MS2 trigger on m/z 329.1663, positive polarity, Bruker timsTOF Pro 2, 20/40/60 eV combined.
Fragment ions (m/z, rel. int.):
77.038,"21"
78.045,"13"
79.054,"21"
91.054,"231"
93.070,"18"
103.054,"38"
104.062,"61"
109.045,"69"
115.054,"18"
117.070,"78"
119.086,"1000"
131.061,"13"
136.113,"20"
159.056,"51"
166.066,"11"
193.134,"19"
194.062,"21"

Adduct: [M+H]+
Formula: C19H21FN2O2
Groups: amide; benzene ring; aryl fluoride
Smiles: CCc1ccc(CNC(=O)CNC(=O)Cc2cccc(F)c2)cc1
